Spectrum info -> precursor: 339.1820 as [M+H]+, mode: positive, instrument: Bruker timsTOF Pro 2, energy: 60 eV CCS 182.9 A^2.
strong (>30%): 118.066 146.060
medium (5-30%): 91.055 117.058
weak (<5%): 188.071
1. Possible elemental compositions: C19H22N4O2 (+1.3 ppm), C13H28Cl2N6 (-1.6 ppm), C16H26ClF3N2 (+3.1 ppm), C18H26O6 (+5.3 ppm); 39 CHNOPSFCl formulas within 10 ppm
2. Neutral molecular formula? C19H22N4O2
3. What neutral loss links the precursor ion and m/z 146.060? C10H15N3O
4. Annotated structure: C1Cc2cc(C(=O)N3CCCC(n4cccn4)C3)ccc2N1C(C)=O
